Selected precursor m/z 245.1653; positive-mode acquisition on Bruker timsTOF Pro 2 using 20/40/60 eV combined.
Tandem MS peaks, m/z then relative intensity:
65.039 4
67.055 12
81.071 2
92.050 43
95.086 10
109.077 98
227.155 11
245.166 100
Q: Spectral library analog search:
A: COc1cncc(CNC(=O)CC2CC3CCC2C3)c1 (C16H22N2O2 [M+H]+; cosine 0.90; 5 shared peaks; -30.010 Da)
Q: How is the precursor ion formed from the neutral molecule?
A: [M+H]+
Q: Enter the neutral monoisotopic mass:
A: 244.1576
Q: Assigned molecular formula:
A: C15H20N2O
Q: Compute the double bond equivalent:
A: 7
Q: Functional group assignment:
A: amide; pyridine
Q: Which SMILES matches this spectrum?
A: Cc1cccnc1NC(=O)CC1CC2CCC1C2
Q: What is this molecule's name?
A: 2-{bicyclo[2.2.1]heptan-2-yl}-N-(3-methylpyridin-2-yl)acetamide
